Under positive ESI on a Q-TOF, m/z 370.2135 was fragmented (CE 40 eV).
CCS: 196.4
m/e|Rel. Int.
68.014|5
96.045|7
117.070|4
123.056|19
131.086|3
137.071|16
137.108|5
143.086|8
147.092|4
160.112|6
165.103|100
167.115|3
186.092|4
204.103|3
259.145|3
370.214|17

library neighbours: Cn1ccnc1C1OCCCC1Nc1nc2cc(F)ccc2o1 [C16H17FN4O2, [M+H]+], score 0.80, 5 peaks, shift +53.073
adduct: [M+H]+
candidate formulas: C21H27N3O3 (+2.7 ppm), C16H33F2N3S2 (-5.9 ppm), C14H32FN5OS2 (+8.1 ppm); 44 CHNOPSFCl formulas within 10 ppm
formula: C21H27N3O3
fragments: 165.103 C9H13N2O+, 160.112 C11H14N+, 143.086 C11H11+, 137.108 C8H13N2+, 137.071 C7H9N2O+, 123.056 C6H7N2O+, 96.045 C5H6NO+, 68.014 C3H2NO+
smiles: c1(C2(C(=O)O)CCN(C(=O)c3cn(CC)nc3C(C)C)CC2)ccccc1
